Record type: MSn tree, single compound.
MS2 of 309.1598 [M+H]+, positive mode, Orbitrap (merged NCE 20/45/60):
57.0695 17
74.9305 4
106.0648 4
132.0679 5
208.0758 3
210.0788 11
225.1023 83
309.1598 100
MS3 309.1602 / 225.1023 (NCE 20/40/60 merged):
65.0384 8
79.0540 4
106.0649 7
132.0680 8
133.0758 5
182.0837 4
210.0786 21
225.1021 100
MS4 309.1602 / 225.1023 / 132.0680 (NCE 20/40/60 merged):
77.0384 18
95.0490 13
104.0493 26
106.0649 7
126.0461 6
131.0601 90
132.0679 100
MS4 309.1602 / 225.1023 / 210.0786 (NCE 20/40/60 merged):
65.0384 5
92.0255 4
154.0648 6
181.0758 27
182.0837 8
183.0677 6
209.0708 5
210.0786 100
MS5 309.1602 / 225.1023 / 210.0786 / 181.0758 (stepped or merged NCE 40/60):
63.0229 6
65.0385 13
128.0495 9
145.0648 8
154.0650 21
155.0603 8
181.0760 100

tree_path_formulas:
C19H21N2O2+, minus C5H8O gives C14H13N2O+, minus CH3 gives C13H10N2O+, minus CHO gives C12H9N2+
formula	C19H20N2O2
smiles	Cc1c(NC(=O)CC(C)C)cccc1-c1nc2ccccc2o1
